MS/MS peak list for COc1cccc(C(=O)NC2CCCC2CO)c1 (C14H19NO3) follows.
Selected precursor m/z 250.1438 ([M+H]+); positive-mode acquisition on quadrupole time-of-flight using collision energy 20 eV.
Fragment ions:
major [30-100%]: m/z 135.0449
moderate [5-30%]: m/z 81.0704 98.0969 152.0715 232.1339 250.1443
minor [0-5%]: m/z 107.0498 109.0654
Ion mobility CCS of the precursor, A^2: 158.9
